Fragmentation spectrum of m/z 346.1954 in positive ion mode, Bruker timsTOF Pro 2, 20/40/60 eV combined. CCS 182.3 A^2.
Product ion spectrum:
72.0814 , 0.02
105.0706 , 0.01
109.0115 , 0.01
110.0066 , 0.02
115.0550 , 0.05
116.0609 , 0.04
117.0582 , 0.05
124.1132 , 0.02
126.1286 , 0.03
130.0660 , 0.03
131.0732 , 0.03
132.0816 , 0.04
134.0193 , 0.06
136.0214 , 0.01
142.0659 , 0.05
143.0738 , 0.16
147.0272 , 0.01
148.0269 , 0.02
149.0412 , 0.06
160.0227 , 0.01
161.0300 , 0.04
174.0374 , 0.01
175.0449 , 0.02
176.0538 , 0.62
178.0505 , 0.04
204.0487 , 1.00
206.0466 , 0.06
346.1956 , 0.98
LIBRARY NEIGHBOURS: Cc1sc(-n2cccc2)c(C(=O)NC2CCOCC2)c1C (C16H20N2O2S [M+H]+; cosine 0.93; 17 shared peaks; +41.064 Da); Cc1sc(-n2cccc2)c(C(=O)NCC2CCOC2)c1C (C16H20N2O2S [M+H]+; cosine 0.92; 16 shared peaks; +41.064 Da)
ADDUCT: [M+H]+
CANDIDATE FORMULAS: C11H29ClFN7S (+1.0 ppm), C19H27N3OS (+1.9 ppm), C10H28ClN7O4 (-2.9 ppm); 37 CHNOPSFCl formulas within 10 ppm
FORMULA: C19H27N3OS
FRAGMENTS: 204.0487 C11H10NOS+, 176.0538 C10H10NS+, 161.0300 C9H7NS+, 126.1286 C8H16N+
RDBE: 8
SMILES: CCN1CCCC(CNC(=O)c2c(-n3cccc3)sc(C)c2C)C1
NAME: N-[(1-ethylpiperidin-3-yl)methyl]-4,5-dimethyl-2-(1H-pyrrol-1-yl)thiophene-3-carboxamide
